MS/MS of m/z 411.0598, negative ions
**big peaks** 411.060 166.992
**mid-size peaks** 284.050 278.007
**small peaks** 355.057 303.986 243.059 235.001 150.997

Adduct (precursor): [M-H]-
What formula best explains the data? C19H16N4O3S2
What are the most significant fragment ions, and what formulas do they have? 303.986 C12H6N3O3S2-, 166.992 C6H3N2O2S-
Any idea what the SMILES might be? Cc1ccc(NC(=O)Cc2nc(Cn3nc(-c4cccs4)oc3=O)cs2)cc1
Instrument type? Bruker timsTOF Pro 2
CE: 20 eV
Collision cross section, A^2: 196.2
